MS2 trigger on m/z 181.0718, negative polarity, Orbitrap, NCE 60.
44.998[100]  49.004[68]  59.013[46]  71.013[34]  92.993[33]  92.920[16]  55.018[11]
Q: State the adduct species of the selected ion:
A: [M-H]-
Q: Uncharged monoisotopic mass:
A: 182.0790
Q: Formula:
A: C6H14O6
Q: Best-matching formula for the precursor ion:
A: C6H13O6-
Q: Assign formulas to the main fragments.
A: 71.013 C3H3O2-, 59.013 C2H3O2-, 55.018 C3H3O-
